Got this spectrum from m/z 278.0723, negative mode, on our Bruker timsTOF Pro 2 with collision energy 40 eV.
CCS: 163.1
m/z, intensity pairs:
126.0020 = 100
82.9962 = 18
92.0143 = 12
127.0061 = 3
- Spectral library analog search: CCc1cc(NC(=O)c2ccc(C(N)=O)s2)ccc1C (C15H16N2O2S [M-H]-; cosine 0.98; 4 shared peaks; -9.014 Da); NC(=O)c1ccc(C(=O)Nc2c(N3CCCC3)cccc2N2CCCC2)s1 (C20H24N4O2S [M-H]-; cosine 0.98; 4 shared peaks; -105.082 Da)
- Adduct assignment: [M-H]-
- What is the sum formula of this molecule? C11H13N5O2S
- Fragmentation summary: 126.0020 C5H4NOS-; 82.9962 C4H3S-
- What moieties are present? amide; thiophene
- Write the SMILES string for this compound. CCn1ncnc1CNC(=O)c1ccc(C(N)=O)s1
- Any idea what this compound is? N2-[(1-ethyl-1H-1,2,4-triazol-5-yl)methyl]thiophene-2,5-dicarboxamide
